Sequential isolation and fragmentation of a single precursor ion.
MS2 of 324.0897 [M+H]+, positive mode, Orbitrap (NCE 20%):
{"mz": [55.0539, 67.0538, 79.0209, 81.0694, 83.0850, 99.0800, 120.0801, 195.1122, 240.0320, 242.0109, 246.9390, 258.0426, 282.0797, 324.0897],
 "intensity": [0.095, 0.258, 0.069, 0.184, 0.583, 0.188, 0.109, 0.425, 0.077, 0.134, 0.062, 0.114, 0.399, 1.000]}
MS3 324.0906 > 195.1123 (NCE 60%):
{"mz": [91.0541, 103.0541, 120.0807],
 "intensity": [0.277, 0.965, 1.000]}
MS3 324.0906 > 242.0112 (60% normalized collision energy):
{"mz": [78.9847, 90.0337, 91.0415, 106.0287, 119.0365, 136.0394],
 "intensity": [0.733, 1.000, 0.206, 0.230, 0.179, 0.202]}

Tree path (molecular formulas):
C15H18NO5S+ -(C6H10)-> C9H8NO5S+
{"formula": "C15H17NO5S", "smiles": "CS(=O)(=O)c1cc(NC(=O)CC2C=CCC2)cc(C(=O)O)c1"}
